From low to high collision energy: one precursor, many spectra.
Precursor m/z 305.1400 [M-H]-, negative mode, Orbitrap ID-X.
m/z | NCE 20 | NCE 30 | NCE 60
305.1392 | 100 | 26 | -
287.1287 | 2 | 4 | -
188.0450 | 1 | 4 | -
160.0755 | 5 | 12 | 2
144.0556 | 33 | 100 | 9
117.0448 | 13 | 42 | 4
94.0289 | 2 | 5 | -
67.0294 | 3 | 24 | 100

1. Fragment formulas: 144.0556 C8H6N3-
2. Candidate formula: C18H18N4O
3. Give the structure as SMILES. Cc1cc(C)c(NC(=O)c2ccc(-n3cccn3)nc2)c(C)c1
4. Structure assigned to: N-mesityl-6-(1H-pyrazol-1-yl)nicotinamide
